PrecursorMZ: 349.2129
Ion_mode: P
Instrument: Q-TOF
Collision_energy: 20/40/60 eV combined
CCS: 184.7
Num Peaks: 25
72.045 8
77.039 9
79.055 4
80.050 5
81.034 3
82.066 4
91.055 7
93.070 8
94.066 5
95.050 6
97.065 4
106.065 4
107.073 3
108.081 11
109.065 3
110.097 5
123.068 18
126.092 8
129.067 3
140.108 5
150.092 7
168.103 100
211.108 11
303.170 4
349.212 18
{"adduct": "[M+H]+", "neutral_mass": "348.2049", "precursor_ion": "C19H29N2O4+", "fragments": "211.108 C10H15N2O3+; 168.103 C9H14NO2+; 123.068 C7H9NO+", "formula": "C19H28N2O4", "rdbe": "7", "groups": "urea; morpholine; furan", "smiles": "CCOC1CC(NC(=O)N2CCOC(c3ccc(C)o3)C2)C12CCC2"}
